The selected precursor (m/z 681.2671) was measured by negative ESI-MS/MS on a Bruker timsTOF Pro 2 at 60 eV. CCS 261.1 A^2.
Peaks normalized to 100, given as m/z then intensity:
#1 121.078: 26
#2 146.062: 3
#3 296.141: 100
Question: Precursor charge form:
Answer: [2M-H]-
Question: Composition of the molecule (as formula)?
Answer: C18H19N3O4
Question: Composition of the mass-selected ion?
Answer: C36H37N6O8-
Question: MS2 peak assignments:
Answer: 296.141 C17H18N3O2-, 146.062 C9H8NO-, 121.078 C7H9N2-
Question: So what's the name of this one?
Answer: 2-(2,3-dihydro-1-benzofuran-5-yl)-2-[(4,5,6,7-tetrahydro-1H-indazol-3-yl)formamido]acetic acid
Question: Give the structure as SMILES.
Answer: O=C(NC(C(=O)O)c1ccc2c(c1)CCO2)c1n[nH]c2c1CCCC2
